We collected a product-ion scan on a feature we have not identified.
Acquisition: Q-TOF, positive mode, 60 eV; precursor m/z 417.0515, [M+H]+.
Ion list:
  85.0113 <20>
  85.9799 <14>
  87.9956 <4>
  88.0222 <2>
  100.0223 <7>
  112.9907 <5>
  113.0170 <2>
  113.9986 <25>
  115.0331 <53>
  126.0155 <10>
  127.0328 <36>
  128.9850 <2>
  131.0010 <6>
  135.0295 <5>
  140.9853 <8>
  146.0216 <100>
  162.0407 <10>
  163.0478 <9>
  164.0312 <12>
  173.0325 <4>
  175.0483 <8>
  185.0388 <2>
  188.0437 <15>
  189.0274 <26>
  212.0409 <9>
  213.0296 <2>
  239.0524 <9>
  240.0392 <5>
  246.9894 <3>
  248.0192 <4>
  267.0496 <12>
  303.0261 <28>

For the [M+H]+ case the neutral comes to 417.0515 - 1.0073 = 416.0442 Da.
Of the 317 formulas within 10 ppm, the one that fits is C15H12ClF3N6OS (+2.0 ppm, RDBE 11).
Fragment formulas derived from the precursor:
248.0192 C9H6ClF3N3+, loss of C6H7N3OS
146.0216 C6H3F3N+, loss of C9H10ClN5OS
140.9853 C5H2ClN2O+, loss of C10H11F3N4S
131.0010 C4H4ClN2O+, loss of C11H9F3N4S
127.0328 C5H7N2S+, loss of C10H6ClF3N4O
126.0155 C6H2F2N+, loss of C9H11ClFN5OS
112.9907 C4H2ClN2+, loss of C11H11F3N4OS
Q: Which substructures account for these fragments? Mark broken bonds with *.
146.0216 *c1ccc(C(F)(F)F)cn1
131.0010 *c1cnn(*)c(=O)c1Cl
127.0328 *CCc1csc(N)n1
Final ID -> Nc1nc(CCNc2cnn(-c3ccc(C(F)(F)F)cn3)c(=O)c2Cl)cs1 | C15H12ClF3N6OS
